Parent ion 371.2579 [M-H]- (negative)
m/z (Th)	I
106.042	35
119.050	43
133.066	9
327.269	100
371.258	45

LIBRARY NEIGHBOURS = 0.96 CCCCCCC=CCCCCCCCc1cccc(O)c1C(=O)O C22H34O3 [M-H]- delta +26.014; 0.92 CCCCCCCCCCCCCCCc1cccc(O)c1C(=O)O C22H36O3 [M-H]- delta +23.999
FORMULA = C24H36O3
FRAGMENTS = 327.269 C23H35O-; 119.050 C8H7O-; 106.042 C7H6O-
CLASS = Benzenoids > Benzene and substituted derivatives
NP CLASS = Polyketides / Aromatic polyketides / Catechols with side chains
NAME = Ginkgolic acid 17:2
SMILES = C(CC=CCC=CCCCCC)CCCCCc1cccc(O)c1C(=O)O
REPORTED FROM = Spondias mombin
INSTRUMENT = Orbitrap ID-X, MSn scans merged into one pseudo-MS2
COLLISION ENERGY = merged NCE 20/40/45/60
